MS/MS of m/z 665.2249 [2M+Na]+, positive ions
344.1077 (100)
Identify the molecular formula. C17H17F2NO3. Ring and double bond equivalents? 9. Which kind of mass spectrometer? Bruker timsTOF Pro 2. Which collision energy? 20 eV. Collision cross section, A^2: 246.1.
